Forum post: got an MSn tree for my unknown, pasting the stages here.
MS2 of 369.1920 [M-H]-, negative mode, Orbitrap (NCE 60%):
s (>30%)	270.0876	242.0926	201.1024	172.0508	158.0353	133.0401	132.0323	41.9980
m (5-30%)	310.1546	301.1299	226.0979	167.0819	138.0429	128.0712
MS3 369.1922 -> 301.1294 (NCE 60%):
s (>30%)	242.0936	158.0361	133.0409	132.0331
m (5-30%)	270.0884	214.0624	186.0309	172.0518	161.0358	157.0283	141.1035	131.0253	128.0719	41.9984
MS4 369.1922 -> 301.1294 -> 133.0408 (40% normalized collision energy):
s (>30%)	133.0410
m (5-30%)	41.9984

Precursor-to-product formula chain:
C20H25N4O3- -(C5H8)-> C15H17N4O3- -(C8H12N2O2)-> C7H5N2O-
formula: C20H26N4O3
smiles: CNC(=O)C1CCCCN1C(=O)c1ccc2c(c1)[nH]c(=O)n2C1CCCC1
